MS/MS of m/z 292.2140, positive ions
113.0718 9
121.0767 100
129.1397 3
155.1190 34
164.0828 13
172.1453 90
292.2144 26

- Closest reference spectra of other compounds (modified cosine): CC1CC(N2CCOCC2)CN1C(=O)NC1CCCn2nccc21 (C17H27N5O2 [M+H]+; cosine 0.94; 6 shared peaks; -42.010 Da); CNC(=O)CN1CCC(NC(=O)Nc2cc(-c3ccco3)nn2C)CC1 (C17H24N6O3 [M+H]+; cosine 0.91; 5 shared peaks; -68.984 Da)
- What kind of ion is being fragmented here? [M+H]+
- Neutral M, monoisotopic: 291.2059
- Formulas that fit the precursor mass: C12H26FN5O2 (-1.1 ppm), C15H25N5O (+2.8 ppm), C14H30ClN3O (-3.5 ppm); 7 CHNOPSFCl formulas within 10 ppm
- What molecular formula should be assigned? C15H25N5O
- Parent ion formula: C15H26N5O+
- Hydrogen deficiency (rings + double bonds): 6
- SMILES: CC1CN(C(=O)NC2CCCn3nccc32)CC1N(C)C
- Which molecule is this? 3-(dimethylamino)-4-methyl-N-{4H,5H,6H,7H-pyrazolo[1,5-a]pyridin-4-yl}pyrrolidine-1-carboxamide
- MS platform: Bruker timsTOF Pro 2
- Collision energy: 20 eV
- CCS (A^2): 169.5
